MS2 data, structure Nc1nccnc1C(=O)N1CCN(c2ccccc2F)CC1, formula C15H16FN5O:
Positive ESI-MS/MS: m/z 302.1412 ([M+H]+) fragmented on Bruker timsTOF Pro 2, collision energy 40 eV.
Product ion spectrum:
67.0291:9 91.0544:4 94.0402:100[C4H4N3+] 96.0557:12[C4H6N3+] 118.0653:3[C8H8N+] 121.0513:15[C5H5N4+] 122.0354:21[C5H4N3O+] 138.0719:44[C8H9FN+] 147.0672:2 161.0825:3[C8H9N4+] 165.0778:25[C7H9N4O+] 179.0978:3[C10H12FN2+] 181.1140:18[C10H14FN2+] 191.0932:9[C9H11N4O+] 239.0932:7[C13H11N4O+] 259.0992:5[C13H12FN4O+]
